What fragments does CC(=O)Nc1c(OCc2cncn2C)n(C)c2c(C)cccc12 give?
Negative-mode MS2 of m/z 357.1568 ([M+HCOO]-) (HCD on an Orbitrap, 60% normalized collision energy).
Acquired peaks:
44.9977: 100
145.0770: 10 = C9H9N2-
201.0670: 26 = C11H9N2O2-
